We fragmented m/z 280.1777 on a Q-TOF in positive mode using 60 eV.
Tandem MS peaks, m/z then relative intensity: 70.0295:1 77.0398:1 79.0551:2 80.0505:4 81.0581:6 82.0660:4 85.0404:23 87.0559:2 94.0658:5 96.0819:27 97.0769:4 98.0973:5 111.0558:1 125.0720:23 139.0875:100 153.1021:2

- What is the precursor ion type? [M+H]+
- Composition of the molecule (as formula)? C13H21N5O2
- Elemental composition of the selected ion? C13H22N5O2+
- Identify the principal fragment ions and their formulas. 139.0875 C7H11N2O+; 125.0720 C6H9N2O+; 96.0819 C6H10N+; 85.0404 C3H5N2O+; 81.0581 C5H7N+
- Title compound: 1-{1-[(3-ethyl-1,2,4-oxadiazol-5-yl)methyl]piperidin-4-yl}imidazolidin-2-one
- What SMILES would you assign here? CCc1noc(CN2CCC(N3CCNC3=O)CC2)n1
